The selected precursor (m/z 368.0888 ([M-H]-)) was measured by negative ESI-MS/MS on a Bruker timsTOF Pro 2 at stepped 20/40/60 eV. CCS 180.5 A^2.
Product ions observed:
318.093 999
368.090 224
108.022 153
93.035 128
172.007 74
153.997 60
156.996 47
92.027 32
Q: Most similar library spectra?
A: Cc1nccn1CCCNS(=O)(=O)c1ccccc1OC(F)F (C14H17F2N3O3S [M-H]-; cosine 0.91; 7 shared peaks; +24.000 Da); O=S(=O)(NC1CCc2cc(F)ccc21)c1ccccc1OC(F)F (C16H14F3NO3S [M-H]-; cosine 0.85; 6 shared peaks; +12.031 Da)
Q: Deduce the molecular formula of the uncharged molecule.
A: C16H17F2N3O3S
Q: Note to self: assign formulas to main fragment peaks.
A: 318.093 C15H16N3O3S-; 172.007 C6H6NO3S-; 156.996 C6H5O3S-; 153.997 C6H4NO2S-; 93.035 C6H5O-
Q: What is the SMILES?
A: O=S(=O)(NC1CCN(c2ccccn2)C1)c1ccccc1OC(F)F
